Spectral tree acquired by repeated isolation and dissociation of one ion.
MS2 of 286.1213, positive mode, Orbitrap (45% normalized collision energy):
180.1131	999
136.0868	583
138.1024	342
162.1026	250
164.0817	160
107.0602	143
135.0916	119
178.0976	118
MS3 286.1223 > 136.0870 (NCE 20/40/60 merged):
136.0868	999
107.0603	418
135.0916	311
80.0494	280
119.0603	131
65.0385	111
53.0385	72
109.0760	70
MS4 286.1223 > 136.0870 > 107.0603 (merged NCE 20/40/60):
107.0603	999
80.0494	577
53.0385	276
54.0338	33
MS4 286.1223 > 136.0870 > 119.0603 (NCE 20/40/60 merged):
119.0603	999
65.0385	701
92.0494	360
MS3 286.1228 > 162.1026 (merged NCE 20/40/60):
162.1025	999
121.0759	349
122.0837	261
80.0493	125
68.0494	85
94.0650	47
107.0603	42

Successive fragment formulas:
C12H20N3O3S+ -(C5H10O3S)-> C7H10N3+ -(CH3N)-> C6H7N2+
C12H20N3O3S+ -(C5H10O3S)-> C7H10N3+ -(H3N)-> C7H7N2+
C12H20N3O3S+ -(C3H8O3S)-> C9H12N3+
1. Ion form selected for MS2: [M+H]+
2. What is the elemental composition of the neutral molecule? C12H19N3O3S
3. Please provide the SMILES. CC(C)S(=O)(=O)CC(=O)Nc1c2c(nn1C)CCC2
